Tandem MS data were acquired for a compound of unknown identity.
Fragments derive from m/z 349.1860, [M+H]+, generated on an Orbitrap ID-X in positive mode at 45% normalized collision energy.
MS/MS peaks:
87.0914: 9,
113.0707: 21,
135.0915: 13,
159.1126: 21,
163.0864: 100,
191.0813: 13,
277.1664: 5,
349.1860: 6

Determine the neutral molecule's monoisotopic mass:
348.1798
Annotation, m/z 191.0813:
C10H11N2O2+
Identify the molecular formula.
C17H24N4O4
Q: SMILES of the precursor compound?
CCOC(=O)N1CCN(C(=O)C2CCc3nn(C)c(=O)cc3C2)CC1
